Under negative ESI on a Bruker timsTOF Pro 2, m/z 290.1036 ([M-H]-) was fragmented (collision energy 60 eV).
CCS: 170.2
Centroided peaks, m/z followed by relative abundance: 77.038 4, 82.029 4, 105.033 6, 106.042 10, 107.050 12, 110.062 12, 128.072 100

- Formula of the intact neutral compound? C15H17NO5
- Identify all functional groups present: carboxylic acid; amide; benzene ring
- Molecular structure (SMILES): O=C(Cc1ccc2c(c1)OCO2)NC1CCC(C(=O)O)C1
